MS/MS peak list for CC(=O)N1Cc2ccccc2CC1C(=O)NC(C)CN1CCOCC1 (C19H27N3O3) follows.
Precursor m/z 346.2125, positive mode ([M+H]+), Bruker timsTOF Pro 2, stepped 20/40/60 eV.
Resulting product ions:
86.060:60[C4H8NO+] 115.054:23[C9H7+] 117.057:26[C8H7N+] 128.107:66[C7H14NO+] 130.065:174[C9H8N+] 132.081:999[C9H10N+] 174.092:272[C11H12NO+] 202.087:138[C12H12NO2+] 259.144:50[C15H19N2O2+] 346.213:471[C19H28N3O3+]
CCS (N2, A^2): 179.8
